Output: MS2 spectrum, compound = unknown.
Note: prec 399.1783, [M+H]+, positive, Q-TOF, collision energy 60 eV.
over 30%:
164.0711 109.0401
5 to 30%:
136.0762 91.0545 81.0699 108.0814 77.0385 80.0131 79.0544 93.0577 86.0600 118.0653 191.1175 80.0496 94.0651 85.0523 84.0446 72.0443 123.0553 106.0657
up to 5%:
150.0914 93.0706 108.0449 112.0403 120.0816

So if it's [M+H]+, the molecule itself is 399.1783 - 1.0073 = 398.1710 Da.
Formula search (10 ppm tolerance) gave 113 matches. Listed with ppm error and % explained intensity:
C14H25F3N6O2S -0.4 ppm, 100%
C16H23FN6O5 -0.9 ppm, 100%
C19H22N6O4 +1.9 ppm, 100%
C17H24F2N6OS +2.5 ppm, 99%
Parsimony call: C19H22N6O4 (+1.9 ppm, RDBE 12) beats C16H23FN6O5, which covers the fragments equally but needs more heteroatom kinds.
Peak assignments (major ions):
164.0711 C9H10NO2+, loss of C10H13N5O2
136.0762 C8H10NO+, loss of C11H13N5O3
109.0401 C5H5N2O+, loss of C14H18N4O3
108.0814 C7H10N+, loss of C12H13N5O4
93.0577 C6H7N+, loss of C13H16N5O4
86.0600 C4H8NO+, loss of C15H15N5O3
80.0131 C4H2NO+, loss of C15H21N5O3
Bond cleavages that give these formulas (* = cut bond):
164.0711 *C(=O)c1noc2c1CCCCC2
136.0762 *c1noc2c1CCCCC2
86.0600 *C1COCCN1*
The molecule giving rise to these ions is Cn1cc(-c2nc(C3COCCN3C(=O)c3noc4c3CCCCC4)no2)cn1 (C19H22N6O4).
